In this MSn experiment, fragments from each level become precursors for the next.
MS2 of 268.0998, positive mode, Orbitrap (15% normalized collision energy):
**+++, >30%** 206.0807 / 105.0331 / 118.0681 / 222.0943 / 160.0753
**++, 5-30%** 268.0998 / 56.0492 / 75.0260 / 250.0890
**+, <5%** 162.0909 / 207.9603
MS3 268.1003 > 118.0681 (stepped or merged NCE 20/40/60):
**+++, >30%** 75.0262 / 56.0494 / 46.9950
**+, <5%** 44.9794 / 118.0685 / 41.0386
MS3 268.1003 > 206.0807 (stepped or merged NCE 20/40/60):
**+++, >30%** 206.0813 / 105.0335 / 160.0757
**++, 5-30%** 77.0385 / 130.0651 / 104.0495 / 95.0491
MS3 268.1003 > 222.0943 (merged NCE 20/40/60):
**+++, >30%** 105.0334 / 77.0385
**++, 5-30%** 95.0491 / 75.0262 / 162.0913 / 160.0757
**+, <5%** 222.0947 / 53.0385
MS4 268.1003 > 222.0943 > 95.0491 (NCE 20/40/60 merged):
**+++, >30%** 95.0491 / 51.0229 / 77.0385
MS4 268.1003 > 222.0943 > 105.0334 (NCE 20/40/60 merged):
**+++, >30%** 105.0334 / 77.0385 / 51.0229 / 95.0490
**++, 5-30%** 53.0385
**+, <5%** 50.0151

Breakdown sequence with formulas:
C13H18NO3S+ -(C8H6O3)-> C5H12NS+
C13H18NO3S+ -(C2H6S)-> C11H12NO3+
C13H18NO3S+ -(CH2O2)-> C12H16NOS+ -(C5H11NS)-> C7H5O+
adduct	[M+H]+
formula	C13H17NO3S
smiles	c1cccc(C(=O)NC(CCSCC)C(=O)O)c1
